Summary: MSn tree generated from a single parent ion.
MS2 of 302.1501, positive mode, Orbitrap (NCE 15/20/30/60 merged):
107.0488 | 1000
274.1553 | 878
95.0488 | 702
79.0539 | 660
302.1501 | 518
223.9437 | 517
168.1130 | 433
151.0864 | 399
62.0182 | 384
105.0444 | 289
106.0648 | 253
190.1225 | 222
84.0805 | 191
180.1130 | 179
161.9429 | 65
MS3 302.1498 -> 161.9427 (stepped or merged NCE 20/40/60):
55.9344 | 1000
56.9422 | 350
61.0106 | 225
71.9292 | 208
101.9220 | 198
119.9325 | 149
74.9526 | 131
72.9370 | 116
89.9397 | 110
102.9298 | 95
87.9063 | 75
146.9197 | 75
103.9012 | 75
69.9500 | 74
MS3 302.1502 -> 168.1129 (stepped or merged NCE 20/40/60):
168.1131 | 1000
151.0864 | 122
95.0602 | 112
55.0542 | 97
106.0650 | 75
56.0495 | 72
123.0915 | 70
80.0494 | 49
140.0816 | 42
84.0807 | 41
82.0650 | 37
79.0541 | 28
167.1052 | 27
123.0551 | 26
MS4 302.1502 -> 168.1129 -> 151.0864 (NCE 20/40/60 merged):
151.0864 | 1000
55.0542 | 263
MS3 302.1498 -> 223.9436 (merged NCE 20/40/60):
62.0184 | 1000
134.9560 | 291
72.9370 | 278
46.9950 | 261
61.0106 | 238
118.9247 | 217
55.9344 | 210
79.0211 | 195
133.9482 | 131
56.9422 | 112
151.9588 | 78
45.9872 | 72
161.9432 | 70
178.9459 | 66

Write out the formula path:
C16H20N3O3+ -(C8H6O2)-> C8H14N3O+ -(H3N)-> C8H11N2O+
adduct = [M+H]+
formula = C16H19N3O3
smiles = c1cccc(OCC(=O)N2CCC(c3cc(N)on3)CC2)c1
name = 1-[4-(5-AMINO-1,2-OXAZOL-3-YL)PIPERIDIN-1-YL]-2-PHENOXYETHAN-1-ONE
